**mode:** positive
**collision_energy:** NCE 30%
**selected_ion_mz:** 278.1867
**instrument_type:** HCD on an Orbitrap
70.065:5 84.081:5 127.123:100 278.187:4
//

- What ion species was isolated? [M+H]+
- Formula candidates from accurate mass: C8H23N9S (-1.0 ppm), C15H23N3O2 (+1.4 ppm), C10H24ClN7 (+4.5 ppm), C13H28NO3P (-4.5 ppm); 5 CHNOPSFCl formulas within 5 ppm
- What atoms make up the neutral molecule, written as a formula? C15H23N3O2
- Assign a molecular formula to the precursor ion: C15H24N3O2+
- Structural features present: amide; phenol; tertiary amine; benzene ring; piperazine
- Canonical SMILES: CC(C(=O)NCc1cccc(O)c1)N1CCN(C)CC1
